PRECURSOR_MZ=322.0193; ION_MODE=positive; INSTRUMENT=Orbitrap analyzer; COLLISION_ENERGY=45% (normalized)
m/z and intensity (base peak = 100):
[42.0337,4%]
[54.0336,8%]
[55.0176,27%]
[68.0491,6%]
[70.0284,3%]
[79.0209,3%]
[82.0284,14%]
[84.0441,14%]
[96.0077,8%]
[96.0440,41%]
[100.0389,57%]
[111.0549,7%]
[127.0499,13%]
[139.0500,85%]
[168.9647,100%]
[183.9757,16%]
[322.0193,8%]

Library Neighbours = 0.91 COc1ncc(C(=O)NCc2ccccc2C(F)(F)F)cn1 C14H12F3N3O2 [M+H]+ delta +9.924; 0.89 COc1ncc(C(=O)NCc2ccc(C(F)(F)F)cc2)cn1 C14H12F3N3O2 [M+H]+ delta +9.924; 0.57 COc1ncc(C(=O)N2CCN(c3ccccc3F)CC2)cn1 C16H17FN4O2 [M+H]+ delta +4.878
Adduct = [M+H]+
Formula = C13H12BrN3O2
Fragments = 183.9757 C7H7BrN+, 168.9647 C7H6Br+, 139.0500 C6H7N2O2+
Rdbe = 9
Smiles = COc1ncc(C(=O)NCc2cccc(Br)c2)cn1
Name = N-[(3-BROMOPHENYL)METHYL]-2-METHOXYPYRIMIDINE-5-CARBOXAMIDE
